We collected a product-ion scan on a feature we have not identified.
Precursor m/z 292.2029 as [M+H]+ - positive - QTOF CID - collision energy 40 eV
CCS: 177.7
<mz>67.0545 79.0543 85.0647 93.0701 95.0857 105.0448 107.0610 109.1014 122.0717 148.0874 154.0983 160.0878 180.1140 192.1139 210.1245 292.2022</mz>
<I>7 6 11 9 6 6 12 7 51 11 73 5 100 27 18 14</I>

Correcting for [M+H]+, the parent compound comes out at 292.2029 - 1.0073 = 291.1956 Da.
For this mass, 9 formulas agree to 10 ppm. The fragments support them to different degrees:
C16H25N3O2 +3.3 ppm, 100%
C11H26ClN7 +6.2 ppm, 42%
C9H22FN9O +8.5 ppm, 42%
Annotation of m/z 154.0983 as C7H12N3O+ requires C16H25N3O2; C11H26ClN7 cannot supply it.
Consensus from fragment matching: C16H25N3O2 (+3.3 ppm error, RDBE 6).
Major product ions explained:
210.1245 C10H16N3O2+, loss of C6H10
192.1139 C10H14N3O+, loss of C6H12O
180.1140 C9H14N3O+, loss of C7H12O
154.0983 C7H12N3O+, loss of C9H14O
122.0717 C6H8N3+, loss of C10H18O2
107.0610 C6H7N2+, loss of C10H19NO2
85.0647 C5H9O+, loss of C11H17N3O
Putative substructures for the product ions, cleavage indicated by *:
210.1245 *OCCC(*)Nc1cc(C)nc(COC)n1
154.0983 *Nc1cc(C)nc(COC)n1
122.0717 *Cc1nc(C)cc(N*)n1
107.0610 *Cc1nc(*)cc(C)n1
The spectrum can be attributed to 2-(methoxymethyl)-6-methyl-N-{6-oxaspiro[4.5]decan-9-yl}pyrimidin-4-amine, C16H25N3O2, COCc1nc(C)cc(NC2CCOC3(CCCC3)C2)n1.
